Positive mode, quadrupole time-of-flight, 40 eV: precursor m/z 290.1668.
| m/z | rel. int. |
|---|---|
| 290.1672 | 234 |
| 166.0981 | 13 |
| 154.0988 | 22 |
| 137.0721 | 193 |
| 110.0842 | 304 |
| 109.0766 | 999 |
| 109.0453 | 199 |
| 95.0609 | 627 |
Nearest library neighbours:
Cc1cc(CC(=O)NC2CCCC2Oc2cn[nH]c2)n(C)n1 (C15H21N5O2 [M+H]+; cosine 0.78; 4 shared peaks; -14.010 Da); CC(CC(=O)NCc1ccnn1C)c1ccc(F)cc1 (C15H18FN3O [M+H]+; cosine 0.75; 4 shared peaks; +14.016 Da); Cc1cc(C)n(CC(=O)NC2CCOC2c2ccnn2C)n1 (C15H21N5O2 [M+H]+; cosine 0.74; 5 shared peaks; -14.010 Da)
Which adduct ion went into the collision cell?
[M+H]+
Deduce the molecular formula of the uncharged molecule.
C16H20FN3O
Any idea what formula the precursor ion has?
C16H21FN3O+
Give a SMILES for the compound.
CC(CNC(=O)CCc1cncn1C)c1ccc(F)cc1
Name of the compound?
N-[2-(4-fluorophenyl)propyl]-3-(1-methyl-1H-imidazol-5-yl)propanamide
